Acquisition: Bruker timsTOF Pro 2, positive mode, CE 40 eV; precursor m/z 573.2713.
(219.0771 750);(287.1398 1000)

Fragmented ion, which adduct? [2M+H]+. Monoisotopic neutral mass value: 286.1317. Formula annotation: C16H18N2O3. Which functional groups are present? ester, benzene ring, imidazole. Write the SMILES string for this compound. O=C(OC1CCCC1)c1ccc(-n2c(C)c[nH]c2=O)cc1.
